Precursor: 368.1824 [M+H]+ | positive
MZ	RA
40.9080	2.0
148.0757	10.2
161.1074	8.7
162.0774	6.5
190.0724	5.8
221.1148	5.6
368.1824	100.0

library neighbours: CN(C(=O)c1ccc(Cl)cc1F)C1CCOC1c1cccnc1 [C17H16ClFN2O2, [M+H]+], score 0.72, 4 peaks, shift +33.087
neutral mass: 367.1757
candidate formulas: C10H25N9O4S (+0.3 ppm), C18H21N7O2 (-1.5 ppm), C13H21F4N7O (+2.0 ppm), C12H26ClN7O4 (+4.5 ppm), C15H22FN7O3 (-4.6 ppm); 30 CHNOPSFCl formulas within 5 ppm
formula: C18H21N7O2
precursor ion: C18H22N7O2+
smiles: CC(C(=O)N(C)C1CCOC1c1cccnc1)n1cnc2c(N)ncnc21
instrument: Orbitrap ID-X
collision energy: NCE 20%
